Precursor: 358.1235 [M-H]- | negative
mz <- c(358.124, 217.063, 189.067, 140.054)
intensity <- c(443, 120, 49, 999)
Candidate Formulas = C18H21N3O3S (+1.2 ppm), C10H25N5O5S2 (+3.0 ppm), C14H21N3O8 (-5.8 ppm), C10H20ClF2N7O3 (+6.6 ppm), C14H22F4NO3P (+9.6 ppm); 79 CHNOPSFCl formulas within 10 ppm
Formula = C18H21N3O3S
Precursor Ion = C18H20N3O3S-
Smiles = CC(C)(C)c1ncc(C(=O)NCc2ccc(N3CCOC3=O)cc2)s1
Instrument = Bruker timsTOF Pro 2
Collision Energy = 20/40/60 eV combined
Ccs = 201.3
